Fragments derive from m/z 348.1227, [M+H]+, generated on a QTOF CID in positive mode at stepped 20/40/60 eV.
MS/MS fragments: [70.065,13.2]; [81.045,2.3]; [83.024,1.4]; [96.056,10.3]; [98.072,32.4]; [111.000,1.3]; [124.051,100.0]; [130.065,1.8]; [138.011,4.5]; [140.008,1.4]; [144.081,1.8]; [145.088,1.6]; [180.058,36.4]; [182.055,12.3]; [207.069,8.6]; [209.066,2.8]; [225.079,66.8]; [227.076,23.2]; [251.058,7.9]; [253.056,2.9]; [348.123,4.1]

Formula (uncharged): C16H18ClN5O2. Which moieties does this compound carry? lactam; urea; benzene ring; pyrazole; aryl chloride. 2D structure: Cn1ccc(NC(=O)NC2CCCN(c3ccccc3Cl)C2=O)n1.
